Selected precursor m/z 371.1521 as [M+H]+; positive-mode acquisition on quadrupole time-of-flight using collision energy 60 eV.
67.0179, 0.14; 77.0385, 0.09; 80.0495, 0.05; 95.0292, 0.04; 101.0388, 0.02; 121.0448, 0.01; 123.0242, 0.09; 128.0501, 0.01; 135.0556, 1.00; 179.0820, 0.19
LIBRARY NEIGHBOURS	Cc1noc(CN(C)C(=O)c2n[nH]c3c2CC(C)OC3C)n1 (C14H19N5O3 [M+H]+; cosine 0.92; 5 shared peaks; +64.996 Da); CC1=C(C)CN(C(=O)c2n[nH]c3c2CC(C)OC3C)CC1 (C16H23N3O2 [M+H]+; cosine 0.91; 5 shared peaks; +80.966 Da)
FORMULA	C19H19FN4O3
SMILES	c1c(CNC(=O)c2n[nH]c3c2CC(C)OC3C)noc1-c1ccccc1F
